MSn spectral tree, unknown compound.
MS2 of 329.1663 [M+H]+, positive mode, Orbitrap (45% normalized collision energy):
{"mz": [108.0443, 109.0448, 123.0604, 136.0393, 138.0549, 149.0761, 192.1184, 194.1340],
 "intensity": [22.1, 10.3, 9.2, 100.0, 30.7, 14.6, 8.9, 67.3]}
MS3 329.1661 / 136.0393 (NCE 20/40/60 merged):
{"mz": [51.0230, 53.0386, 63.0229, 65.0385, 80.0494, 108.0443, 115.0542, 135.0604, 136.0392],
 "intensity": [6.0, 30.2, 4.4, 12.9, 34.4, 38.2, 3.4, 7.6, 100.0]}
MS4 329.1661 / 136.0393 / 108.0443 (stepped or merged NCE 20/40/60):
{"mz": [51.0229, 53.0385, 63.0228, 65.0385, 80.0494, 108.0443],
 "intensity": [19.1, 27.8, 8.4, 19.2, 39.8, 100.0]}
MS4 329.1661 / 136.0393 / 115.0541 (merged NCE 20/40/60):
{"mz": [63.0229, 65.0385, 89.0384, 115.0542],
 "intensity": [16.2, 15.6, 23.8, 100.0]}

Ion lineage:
C19H22FN2O2+, minus C12H16FN gives C7H6NO2+, minus CO gives C6H6NO+
Q: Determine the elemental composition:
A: C19H21FN2O2
Q: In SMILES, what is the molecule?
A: c1cc(C2CCCN(C(=O)c3c[nH]c(=O)cc3C)CC2)ccc1F
